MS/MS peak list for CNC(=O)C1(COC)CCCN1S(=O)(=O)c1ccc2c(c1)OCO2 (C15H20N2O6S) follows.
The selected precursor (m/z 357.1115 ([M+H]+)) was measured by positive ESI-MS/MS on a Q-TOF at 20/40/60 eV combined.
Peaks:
mz 65.0387 intensity 3, mz 80.0495 intensity 2, mz 82.0651 intensity 14, mz 85.0649 intensity 2, mz 98.0602 intensity 4, mz 112.0761 intensity 4, mz 114.0918 intensity 100, mz 121.0289 intensity 35, mz 123.0924 intensity 3, mz 137.0236 intensity 9, mz 168.9961 intensity 3, mz 184.9911 intensity 12, mz 268.0641 intensity 3, mz 298.0751 intensity 15, mz 325.0851 intensity 5, mz 357.1115 intensity 8
CCS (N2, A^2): 175.1
